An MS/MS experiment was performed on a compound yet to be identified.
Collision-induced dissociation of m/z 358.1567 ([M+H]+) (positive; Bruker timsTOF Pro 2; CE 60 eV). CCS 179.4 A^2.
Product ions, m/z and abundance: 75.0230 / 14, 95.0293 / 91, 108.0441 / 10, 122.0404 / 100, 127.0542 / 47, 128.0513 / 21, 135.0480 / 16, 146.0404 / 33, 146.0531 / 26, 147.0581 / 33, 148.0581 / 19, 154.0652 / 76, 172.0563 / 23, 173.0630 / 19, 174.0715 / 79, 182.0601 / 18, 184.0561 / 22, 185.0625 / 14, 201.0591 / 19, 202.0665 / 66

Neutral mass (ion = [M+H]+): 358.1567 - 1.0073 = 357.1494 Da.
69 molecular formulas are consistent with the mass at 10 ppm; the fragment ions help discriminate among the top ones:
C12H20FN9OS -0.4 ppm, 92%
C19H20FN3O3 +1.6 ppm, 97%
C13H21FN7O2P +4.4 ppm, 95%
C17H17F2N7 -5.4 ppm, 90%
Tied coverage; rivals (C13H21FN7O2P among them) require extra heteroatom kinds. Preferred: C19H20FN3O3, +1.6 ppm, RDBE 11.
Consistent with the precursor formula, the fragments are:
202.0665 C12H9FNO+, loss of C7H12N2O2
174.0715 C11H9FN+, loss of C8H12N2O3
172.0563 C11H7FN+, loss of C8H14N2O3
154.0652 C11H8N+, loss of C8H13FN2O3
95.0293 C6H4F+, loss of C13H17N3O3
The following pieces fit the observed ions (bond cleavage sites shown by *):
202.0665 *Cc1ccc(Oc2cccc(F)c2)nc1
95.0293 *c1cccc(F)c1
Our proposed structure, CN1CCC(C(=O)NCc2ccc(Oc3cccc(F)c3)nc2)CC1=O, matches the formula C19H20FN3O3.
